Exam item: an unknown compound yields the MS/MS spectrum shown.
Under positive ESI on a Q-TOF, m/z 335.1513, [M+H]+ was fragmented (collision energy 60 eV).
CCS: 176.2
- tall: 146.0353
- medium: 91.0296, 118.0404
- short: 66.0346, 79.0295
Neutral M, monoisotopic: 334.1430
Proposed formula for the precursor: C19H19N4O2+
Which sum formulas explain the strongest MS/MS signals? 146.0353 C7H4N3O+, 118.0404 C6H4N3+
Propose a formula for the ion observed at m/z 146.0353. C7H4N3O+
Anyone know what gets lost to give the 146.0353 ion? C12H15NO
Elemental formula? C19H18N4O2
RDB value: 13
Notes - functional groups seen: amide; benzene ring; piperidine; pyrazole; pyrimidine
Please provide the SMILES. O=C(c1cnn2cccnc12)N1CCCC2(C1)OCc1ccccc12
